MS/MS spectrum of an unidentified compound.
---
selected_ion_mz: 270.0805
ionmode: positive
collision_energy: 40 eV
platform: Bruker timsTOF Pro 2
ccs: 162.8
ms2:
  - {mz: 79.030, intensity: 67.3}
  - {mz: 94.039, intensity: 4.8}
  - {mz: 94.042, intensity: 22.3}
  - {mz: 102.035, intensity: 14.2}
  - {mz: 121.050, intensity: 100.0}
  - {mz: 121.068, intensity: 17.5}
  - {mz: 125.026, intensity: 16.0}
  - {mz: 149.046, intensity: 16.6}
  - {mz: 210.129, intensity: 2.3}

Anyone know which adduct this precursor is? [M+H]+. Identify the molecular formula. C10H9F2N5O2. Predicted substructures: amide. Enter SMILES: CC(F)(F)CNC(=O)c1nc(-c2cnccn2)no1.
